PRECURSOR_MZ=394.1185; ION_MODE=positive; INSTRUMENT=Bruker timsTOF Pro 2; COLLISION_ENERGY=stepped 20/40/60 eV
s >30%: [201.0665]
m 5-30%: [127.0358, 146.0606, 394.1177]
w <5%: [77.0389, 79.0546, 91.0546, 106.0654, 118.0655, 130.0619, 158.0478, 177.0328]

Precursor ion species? [M+H]+
From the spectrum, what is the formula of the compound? C19H15F4N3O2
Q: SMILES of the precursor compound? Cc1ccc(-n2[nH]c(C(=O)NC(c3ccc(F)cc3)C(F)(F)F)cc2=O)cc1
